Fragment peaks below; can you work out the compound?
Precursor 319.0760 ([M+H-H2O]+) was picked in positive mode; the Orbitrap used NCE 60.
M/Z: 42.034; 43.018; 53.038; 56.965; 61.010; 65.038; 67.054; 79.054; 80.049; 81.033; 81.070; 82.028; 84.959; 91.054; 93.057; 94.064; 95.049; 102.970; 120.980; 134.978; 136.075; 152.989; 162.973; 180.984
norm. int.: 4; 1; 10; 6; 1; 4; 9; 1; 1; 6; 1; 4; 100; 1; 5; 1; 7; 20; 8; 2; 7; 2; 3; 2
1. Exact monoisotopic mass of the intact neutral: 336.0780
2. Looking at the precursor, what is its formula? C15H15N2O4S+
3. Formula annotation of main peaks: 53.038 C4H5+, 42.034 C2H4N+
4. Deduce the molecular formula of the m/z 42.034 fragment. C2H4N+
5. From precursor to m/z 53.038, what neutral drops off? C11H10N2O4S
6. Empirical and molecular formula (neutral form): C15H16N2O5S
7. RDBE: 9
8. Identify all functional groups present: carboxylic acid, sulfonamide, benzene ring, pyrrolidine
9. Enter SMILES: c1(C(=O)O)ccccc1S(=O)(=O)N1CCCC1c1cc(C)no1
